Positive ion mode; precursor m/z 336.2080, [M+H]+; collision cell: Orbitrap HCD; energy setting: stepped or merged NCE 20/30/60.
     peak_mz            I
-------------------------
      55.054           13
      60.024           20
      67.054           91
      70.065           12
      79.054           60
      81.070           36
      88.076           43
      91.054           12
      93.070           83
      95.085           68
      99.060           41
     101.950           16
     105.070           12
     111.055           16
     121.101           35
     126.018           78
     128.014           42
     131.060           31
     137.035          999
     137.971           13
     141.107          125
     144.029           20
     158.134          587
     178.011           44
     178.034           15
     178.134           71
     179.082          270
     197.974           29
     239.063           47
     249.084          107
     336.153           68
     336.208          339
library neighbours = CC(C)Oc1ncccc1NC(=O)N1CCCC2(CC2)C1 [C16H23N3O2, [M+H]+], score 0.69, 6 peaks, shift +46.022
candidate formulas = C18H26FN3O2 (-0.5 ppm), C13H27ClFN7 (+2.0 ppm), C13H26F5N3O (+3.3 ppm), C13H29N5O3S (+4.8 ppm); 11 CHNOPSFCl formulas within 5 ppm
formula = C18H26FN3O2
fragments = 179.082 C9H11N2O2+, 178.134 C10H16N3+, 158.134 C9H17FN+, 141.107 C9H14F+, 137.035 C6H5N2O2+, 95.085 C7H11+, 93.070 C7H9+, 67.054 C5H7+
groups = urea, pyridine, piperidine, pyrrolidine
smiles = CC(C)Oc1cnccc1NC(=O)N1C2CCC1CC(CCF)C2
